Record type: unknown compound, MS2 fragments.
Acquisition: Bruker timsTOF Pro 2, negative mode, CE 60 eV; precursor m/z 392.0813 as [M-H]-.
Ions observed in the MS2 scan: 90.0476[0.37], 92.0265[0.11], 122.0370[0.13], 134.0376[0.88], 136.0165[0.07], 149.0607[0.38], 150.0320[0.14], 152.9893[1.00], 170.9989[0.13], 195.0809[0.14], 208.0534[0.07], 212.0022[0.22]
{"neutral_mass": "393.0882", "precursor_ion": "C18H18NO7S-", "formula": "C18H19NO7S", "rdbe": "10", "smiles": "COC(=O)c1ccc(OC)c(S(=O)(=O)NCCc2ccc(C(=O)O)cc2)c1"}
